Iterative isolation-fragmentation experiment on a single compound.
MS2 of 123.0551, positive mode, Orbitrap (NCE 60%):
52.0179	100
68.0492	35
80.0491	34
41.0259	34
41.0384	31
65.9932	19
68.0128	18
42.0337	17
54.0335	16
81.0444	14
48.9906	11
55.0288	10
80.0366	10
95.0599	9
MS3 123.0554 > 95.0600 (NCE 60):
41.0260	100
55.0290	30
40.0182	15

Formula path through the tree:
C6H7N2O+ -(CO)-> C5H7N2+
Adduct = [M+H-H2O]+
Formula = C6H8N2O2
Smiles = CCc1ncc(C(=O)O)[nH]1
Name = 2-Ethyl-1H-imidazole-4-carboxylic acid
